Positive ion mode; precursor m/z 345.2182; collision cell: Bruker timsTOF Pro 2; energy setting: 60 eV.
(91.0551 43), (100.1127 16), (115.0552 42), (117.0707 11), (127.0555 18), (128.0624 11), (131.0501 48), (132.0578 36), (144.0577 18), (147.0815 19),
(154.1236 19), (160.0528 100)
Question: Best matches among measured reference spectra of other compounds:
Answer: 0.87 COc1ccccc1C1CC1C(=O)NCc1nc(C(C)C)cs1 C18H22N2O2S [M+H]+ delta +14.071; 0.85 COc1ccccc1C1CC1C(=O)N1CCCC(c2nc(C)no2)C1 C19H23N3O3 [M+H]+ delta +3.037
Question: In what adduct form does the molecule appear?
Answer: [M+H]+
Question: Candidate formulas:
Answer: C20H28N2O3 (+2.7 ppm), C18H30F2N2S (+3.3 ppm), C20H31ClF2 (+7.8 ppm), C25H28O (-9.0 ppm), C17H30ClFN4 (-9.8 ppm); 27 CHNOPSFCl formulas within 10 ppm
Question: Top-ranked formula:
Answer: C20H28N2O3
Question: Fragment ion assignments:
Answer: 160.0528 C10H8O2+; 132.0578 C9H8O+; 131.0501 C9H7O+; 115.0552 C9H7+; 91.0551 C7H7+
Question: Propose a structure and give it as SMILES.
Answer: COc1ccccc1C1CC1C(=O)NCCC(=O)N1CCCCCC1
Question: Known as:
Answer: N-[3-(azepan-1-yl)-3-oxopropyl]-2-(2-methoxyphenyl)cyclopropane-1-carboxamide
